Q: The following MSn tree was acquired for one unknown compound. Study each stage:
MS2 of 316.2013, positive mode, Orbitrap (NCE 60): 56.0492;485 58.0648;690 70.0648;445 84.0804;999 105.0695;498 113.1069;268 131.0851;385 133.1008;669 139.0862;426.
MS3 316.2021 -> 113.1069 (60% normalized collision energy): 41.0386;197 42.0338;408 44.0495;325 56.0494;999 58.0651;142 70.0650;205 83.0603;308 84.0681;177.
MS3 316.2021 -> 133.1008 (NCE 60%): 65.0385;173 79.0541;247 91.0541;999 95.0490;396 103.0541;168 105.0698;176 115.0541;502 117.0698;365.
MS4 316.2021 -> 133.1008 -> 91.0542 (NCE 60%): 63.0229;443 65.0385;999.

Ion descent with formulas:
C18H26N3O2+ -(C12H13NO2)-> C6H13N2+
C18H26N3O2+ -(C8H13N3O2)-> C10H13+ -(C3H6)-> C7H7+
Question: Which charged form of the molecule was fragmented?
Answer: [M+H]+
Question: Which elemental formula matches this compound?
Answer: C18H25N3O2
Question: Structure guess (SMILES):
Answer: Cc1cccc(C)c1CCNC(=O)N1CCN(C2CC2)C(=O)C1
